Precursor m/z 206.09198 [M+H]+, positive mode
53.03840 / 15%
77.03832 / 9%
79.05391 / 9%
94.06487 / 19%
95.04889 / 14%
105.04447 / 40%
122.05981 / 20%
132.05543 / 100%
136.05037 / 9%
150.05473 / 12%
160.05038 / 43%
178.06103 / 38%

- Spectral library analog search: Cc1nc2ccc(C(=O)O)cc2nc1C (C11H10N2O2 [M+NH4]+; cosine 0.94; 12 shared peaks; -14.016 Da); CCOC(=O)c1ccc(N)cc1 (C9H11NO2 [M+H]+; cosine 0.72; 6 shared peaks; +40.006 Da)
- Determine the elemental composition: C10H11N3O2
- Give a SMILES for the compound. c1nn(CC)c2nc(C)c(C(=O)O)cc12
- Instrument: Orbitrap ID-X
- Energy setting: NCE 60%
